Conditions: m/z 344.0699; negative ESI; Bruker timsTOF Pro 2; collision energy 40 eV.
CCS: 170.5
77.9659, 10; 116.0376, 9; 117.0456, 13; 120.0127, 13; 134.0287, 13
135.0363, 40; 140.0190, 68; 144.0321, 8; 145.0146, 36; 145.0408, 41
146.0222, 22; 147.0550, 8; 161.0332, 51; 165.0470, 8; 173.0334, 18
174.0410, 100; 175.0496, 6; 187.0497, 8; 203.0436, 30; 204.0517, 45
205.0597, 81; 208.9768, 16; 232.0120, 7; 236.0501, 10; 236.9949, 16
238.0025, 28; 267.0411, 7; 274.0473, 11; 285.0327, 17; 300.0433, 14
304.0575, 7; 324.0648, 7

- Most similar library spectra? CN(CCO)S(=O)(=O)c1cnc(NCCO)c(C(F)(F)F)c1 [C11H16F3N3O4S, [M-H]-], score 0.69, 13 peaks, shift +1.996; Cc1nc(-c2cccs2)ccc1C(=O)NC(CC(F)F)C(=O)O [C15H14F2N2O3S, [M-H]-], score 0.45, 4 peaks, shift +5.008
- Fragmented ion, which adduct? [M-H]-
- Formulas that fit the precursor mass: C11H15F4N3O3S (+0.4 ppm), C17H8FN7O (-0.8 ppm), C17H11N7S (-7.2 ppm); 93 CHNOPSFCl formulas within 10 ppm
- Elemental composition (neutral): C11H15F4N3O3S
- Precursor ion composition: C11H14F4N3O3S-
- Which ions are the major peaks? 285.0327 C9H9F4N2O2S-; 238.0025 C7H5F3N2O2S-; 205.0597 C8H8F3N2O-; 203.0436 C8H6F3N2O-; 173.0334 C7H4F3N2-; 161.0332 C6H4F3N2-; 146.0222 C6H3F3N-; 140.0190 C3H7FNO2S-
- Loss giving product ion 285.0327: C2H5NO
- Name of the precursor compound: N-(3-fluoropropyl)-6-[(2-hydroxyethyl)amino]-5-(trifluoromethyl)pyridine-3-sulfonamide
- SMILES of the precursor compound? O=S(=O)(NCCCF)c1cnc(NCCO)c(C(F)(F)F)c1
